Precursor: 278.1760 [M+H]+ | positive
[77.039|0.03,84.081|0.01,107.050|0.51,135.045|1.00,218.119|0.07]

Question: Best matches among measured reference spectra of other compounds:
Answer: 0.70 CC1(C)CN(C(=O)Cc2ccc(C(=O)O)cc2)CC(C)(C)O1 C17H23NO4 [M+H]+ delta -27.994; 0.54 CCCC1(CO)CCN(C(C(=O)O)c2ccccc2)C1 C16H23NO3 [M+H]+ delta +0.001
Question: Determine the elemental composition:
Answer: C16H23NO3
Question: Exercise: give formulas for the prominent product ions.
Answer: 218.119 C13H16NO2+; 135.045 C8H7O2+; 107.050 C7H7O+; 77.039 C6H5+
Question: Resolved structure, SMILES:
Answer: CC(C)OC1CCCN(Cc2ccc(C(=O)O)cc2)C1
Question: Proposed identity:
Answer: 4-{[3-(propan-2-yloxy)piperidin-1-yl]methyl}benzoic acid
Question: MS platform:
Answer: Bruker timsTOF Pro 2
Question: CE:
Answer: 40 eV
Question: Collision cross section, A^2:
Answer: 168.4
